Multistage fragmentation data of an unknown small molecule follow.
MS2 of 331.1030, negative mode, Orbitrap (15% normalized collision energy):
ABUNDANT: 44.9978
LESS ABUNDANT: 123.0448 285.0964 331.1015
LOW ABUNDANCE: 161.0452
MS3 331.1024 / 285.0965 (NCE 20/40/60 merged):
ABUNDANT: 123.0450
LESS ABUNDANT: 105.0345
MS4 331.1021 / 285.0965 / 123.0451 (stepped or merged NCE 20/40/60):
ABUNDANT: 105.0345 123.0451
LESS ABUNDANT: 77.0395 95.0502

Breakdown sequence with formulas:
C14H19O9-, minus CH2O2 gives C13H17O7-, minus C6H10O5 gives C7H7O2-
Which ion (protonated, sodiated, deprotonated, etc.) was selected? [M+HCOO]-. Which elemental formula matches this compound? C13H18O7. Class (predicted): Carbohydrates and carbohydrate conjugates. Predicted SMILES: OCc1ccc(OC2OC(CO)C(O)C(O)C2O)cc1. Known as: Gastrodin.
